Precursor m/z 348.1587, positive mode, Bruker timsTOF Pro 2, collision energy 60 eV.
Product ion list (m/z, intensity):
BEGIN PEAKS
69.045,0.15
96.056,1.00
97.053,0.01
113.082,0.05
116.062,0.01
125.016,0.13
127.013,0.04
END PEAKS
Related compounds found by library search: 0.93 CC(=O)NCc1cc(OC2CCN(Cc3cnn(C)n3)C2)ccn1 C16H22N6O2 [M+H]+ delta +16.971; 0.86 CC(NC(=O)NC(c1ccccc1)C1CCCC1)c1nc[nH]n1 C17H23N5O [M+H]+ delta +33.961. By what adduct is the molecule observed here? [M+H]+. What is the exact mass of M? 347.1513. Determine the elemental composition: C17H22ClN5O. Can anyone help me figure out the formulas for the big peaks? 125.016 C7H6Cl+, 113.082 C4H9N4+, 96.056 C4H6N3+, 69.045 C3H5N2+. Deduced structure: Cn1cnc(CNC(=O)NCC2(c3cccc(Cl)c3)CCCC2)n1.
